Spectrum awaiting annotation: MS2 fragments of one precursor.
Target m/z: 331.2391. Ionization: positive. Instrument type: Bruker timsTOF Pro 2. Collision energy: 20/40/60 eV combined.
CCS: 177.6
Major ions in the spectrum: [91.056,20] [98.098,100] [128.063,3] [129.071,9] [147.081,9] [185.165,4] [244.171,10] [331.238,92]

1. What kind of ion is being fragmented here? [M+H]+
2. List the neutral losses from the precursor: C4H9NO (morpholine) to 244.171
3. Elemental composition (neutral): C20H30N2O2
4. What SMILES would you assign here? O1CCN(CC2CCN(C(=O)CCCc3ccccc3)CC2)CC1
5. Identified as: 1-{4-[(morpholin-4-yl)methyl]piperidin-1-yl}-4-phenylbutan-1-one
